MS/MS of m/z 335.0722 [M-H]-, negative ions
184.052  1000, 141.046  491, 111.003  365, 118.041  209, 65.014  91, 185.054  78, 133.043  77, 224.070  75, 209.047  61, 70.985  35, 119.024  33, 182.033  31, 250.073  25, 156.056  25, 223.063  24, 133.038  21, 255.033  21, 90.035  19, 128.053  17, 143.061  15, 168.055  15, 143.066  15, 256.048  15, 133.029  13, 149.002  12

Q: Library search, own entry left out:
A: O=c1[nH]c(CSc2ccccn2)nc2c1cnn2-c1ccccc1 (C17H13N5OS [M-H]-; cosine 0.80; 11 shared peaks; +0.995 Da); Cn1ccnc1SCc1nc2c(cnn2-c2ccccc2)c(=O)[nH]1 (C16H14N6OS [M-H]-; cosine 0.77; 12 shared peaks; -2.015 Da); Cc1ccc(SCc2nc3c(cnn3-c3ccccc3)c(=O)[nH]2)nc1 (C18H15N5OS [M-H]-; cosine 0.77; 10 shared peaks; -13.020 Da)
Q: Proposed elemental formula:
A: C16H12N6OS
Q: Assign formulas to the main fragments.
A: 224.070 C12H8N4O-; 209.047 C11H5N4O-; 111.003 C4H3N2S-
Q: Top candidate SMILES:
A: O=c1[nH]c(CSc2ncccn2)nc2c1cnn2-c1ccccc1
Q: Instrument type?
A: Bruker timsTOF Pro 2
Q: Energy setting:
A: 60 eV
Q: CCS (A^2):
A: 179.0
